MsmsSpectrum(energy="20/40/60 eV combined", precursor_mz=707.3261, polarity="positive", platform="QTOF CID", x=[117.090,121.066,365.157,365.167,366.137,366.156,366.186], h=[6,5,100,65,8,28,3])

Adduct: [2M+Na]+
Formula: C18H22N4O3
Fragments: 121.066 C8H9O+
Smiles: COc1ccc(CNC(=O)C2CCN(c3cc(O)ncn3)CC2)cc1
